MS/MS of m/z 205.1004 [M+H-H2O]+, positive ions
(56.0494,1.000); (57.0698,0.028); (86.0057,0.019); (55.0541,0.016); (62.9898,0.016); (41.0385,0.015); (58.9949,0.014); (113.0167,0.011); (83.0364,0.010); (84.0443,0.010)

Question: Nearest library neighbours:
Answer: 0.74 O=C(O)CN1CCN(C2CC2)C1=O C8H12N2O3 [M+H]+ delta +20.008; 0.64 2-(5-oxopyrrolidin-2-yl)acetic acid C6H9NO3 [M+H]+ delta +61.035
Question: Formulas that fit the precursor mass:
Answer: C8H18N2O3S (-0.6 ppm), C6H12F2N6O (-1.7 ppm), C11H14F4 (+2.4 ppm), C9H11FN6 (+3.4 ppm), C16H14O (-3.5 ppm); 6 CHNOPSFCl formulas within 5 ppm
Question: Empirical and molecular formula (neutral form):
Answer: C8H18N2O3S
Question: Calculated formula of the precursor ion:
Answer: C8H17N2O2S+
Question: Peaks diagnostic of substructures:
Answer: 57.0698 = butyl cation
Question: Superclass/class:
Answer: Amino acids, peptides, and analogues
Question: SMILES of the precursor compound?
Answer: CCCCS(=N)(=O)CCC(N)C(=O)O
Question: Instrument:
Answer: Orbitrap ID-X
Question: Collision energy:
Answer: 60% (normalized)
